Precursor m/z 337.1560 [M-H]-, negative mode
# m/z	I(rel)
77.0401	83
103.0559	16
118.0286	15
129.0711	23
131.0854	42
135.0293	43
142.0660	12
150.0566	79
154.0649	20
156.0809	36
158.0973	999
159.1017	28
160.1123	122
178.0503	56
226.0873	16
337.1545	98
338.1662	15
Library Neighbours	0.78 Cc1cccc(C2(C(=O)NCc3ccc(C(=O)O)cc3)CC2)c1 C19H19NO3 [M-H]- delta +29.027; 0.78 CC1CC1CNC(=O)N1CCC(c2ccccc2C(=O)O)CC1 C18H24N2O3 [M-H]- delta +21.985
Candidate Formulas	C20H22N2O3 (+0.7 ppm), C10H20F2N8O3 (+1.9 ppm), C18H19FN6 (-6.6 ppm); 44 CHNOPSFCl formulas within 10 ppm
Formula	C20H22N2O3
Precursor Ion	C20H21N2O3-
Groups	ester; amide; methoxy; secondary amine; benzene ring; piperidine
Smiles	COC(=O)c1ccc(NC(=O)C2(c3ccccc3)CCNCC2)cc1
Instrument	Bruker timsTOF Pro 2
Collision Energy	40 eV
Ccs	188.4
